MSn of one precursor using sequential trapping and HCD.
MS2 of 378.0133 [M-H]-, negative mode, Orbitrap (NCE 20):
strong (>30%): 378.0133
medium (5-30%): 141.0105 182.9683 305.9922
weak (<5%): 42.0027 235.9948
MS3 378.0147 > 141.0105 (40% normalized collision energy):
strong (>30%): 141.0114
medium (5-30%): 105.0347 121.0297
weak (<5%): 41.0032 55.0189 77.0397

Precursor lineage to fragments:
C16H13ClN3O2S2- -(C9H7N3OS2)-> C7H6ClO-
formula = C16H14ClN3O2S2
smiles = Cc1cc(Cl)ccc1OC(C)C(=O)Nc1nnc(-c2cccs2)s1
